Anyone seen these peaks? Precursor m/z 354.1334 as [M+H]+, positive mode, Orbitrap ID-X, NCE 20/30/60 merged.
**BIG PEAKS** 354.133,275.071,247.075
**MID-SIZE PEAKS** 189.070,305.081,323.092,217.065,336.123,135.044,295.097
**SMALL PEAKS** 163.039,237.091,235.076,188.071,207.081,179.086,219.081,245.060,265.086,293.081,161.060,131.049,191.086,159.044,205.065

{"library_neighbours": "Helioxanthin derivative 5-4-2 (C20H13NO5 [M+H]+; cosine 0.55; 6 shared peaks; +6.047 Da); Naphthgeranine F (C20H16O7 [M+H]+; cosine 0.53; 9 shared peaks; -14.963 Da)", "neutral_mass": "353.1263", "formula": "C20H19NO5", "diagnostic_ions": "135.044 = methylenedioxybenzyl or methoxybenzoyl", "rdbe": "12", "class": "Hexahydrobenzophenanthridine alkaloids", "np_class": "Alkaloids / Tyrosine alkaloids", "smiles": "CN1Cc2c(ccc3c2OCO3)C2C(O)Cc3cc4c(cc3C21)OCO4", "name": "Chelidonine", "reported_from": "Chelidonium majus, Stylophorum diphyllum, Sarcocapnos saetabensis, Sarcocapnos enneaphylla, among others"}
